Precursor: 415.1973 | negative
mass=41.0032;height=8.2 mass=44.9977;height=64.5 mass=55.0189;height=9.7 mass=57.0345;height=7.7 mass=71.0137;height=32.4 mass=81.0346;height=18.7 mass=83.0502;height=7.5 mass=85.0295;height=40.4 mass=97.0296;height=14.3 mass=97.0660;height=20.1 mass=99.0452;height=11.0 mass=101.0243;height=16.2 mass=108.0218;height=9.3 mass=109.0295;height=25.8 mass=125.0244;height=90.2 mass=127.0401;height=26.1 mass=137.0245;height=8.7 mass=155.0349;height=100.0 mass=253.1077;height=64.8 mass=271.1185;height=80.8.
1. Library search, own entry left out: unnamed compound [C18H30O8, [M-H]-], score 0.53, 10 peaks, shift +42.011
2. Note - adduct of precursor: [M+HCOO]-
3. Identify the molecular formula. C19H30O7
4. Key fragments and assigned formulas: 271.1185 C13H19O6-, 155.0349 C7H7O4-, 125.0244 C6H5O3-
5. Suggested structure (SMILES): OC1OC(C2COC3(CCCCC3)O2)C2OC3(CCCCC3)OC2C1O
6. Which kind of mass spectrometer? Orbitrap ID-X, MSn scans merged into one pseudo-MS2
7. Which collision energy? stepped or merged NCE 15/20/40/60
